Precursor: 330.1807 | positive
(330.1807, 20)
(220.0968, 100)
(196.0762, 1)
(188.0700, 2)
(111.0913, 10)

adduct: [M+H]+
neutral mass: 329.1739
formula: C18H23N3O3
name: methyl 4-(1-ethyl-3-methyl-1H-pyrazol-4-yl)-2-methyl-5-oxo-1,4,5,6,7,8-hexahydro-3-quinolinecarboxylate
smiles: C1CCC(=O)C2=C1NC(C)=C(C(=O)OC)C2c1cn(CC)nc1C
instrument: Orbitrap ID-X
collision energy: NCE 30
